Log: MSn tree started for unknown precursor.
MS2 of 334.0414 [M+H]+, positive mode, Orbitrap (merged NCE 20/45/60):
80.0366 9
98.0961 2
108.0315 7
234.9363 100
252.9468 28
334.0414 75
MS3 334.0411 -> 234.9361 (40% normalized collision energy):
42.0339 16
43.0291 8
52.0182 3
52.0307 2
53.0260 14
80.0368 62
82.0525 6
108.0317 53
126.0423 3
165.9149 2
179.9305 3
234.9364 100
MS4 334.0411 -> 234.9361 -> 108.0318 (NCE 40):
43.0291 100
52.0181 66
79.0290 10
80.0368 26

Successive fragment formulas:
C11H17IN3O+ -(C6H13N)-> C5H4IN2O+ -(I)-> C5H4N2O+
Formula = C11H16IN3O
Name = 1-[(4-iodo-1-methyl-1H-pyrazol-3-yl)carbonyl]azepane
Smiles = Cn1cc(I)c(C(=O)N2CCCCCC2)n1
